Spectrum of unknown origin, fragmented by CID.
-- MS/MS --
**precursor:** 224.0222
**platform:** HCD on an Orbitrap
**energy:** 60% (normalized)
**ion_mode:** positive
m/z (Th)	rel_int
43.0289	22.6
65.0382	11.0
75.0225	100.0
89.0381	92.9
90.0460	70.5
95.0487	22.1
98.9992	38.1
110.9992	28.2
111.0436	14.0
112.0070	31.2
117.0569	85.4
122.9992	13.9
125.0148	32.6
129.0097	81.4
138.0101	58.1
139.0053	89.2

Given [M+H]+, one obtains M = 224.0222 - 1.0073 = 223.0149 Da.
Taking C9H6ClN3O2 from the 7 candidates at 5 ppm (+0.3 ppm error, RDBE 8).
My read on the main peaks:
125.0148 C7H6Cl+, loss of C2HN3O2; chlorobenzyl
112.0070 C6H5Cl+, loss of C3H2N3O2
110.9992 C6H4Cl+, loss of C3H3N3O2
75.0225 C6H3+, loss of C3H4ClN3O2
Candidate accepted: O=C(O)c1cnnn1-c1ccccc1Cl, C9H6ClN3O2.
